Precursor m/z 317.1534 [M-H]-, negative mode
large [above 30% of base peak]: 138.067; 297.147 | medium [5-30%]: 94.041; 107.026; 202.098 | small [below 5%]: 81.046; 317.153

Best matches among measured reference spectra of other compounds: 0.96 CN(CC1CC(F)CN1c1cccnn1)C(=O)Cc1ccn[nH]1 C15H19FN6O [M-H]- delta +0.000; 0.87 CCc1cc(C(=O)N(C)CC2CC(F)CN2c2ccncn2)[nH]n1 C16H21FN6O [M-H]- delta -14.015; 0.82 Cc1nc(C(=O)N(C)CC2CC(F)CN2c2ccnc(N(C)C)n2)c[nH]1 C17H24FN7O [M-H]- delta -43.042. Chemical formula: C15H19FN6O. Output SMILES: CN(CC1CC(F)CN1c1ccncn1)C(=O)Cc1ccn[nH]1. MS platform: Bruker timsTOF Pro 2. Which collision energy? 20 eV. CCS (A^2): 180.0.
